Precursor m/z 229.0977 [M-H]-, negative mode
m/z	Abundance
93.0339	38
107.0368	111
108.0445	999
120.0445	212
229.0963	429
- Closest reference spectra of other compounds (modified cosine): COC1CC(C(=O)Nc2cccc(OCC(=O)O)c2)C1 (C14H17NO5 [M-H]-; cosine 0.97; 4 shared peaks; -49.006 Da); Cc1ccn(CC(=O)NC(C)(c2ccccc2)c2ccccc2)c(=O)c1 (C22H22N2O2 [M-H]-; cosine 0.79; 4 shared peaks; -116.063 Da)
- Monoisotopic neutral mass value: 230.1055
- Formulas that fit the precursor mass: C13H14N2O2 (-2.4 ppm), C8H14F4N2O (+3.3 ppm), C5H16ClFN6O (-3.6 ppm), C6H11FN8O (+4.3 ppm); 6 CHNOPSFCl formulas within 5 ppm
- Which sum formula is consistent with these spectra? C13H14N2O2
- Is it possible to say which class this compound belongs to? Benzenoids > Benzene and substituted derivatives > Diphenylmethanes
- Substructures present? phenol; aniline nitrogen; benzene ring
- Please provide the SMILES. Nc1ccc(O)c(Cc2cc(N)ccc2O)c1
- Name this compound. 2,2'-Methylenebis(4-aminophenol)
- Which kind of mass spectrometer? Orbitrap ID-X
- Energy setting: merged NCE 20/30/60
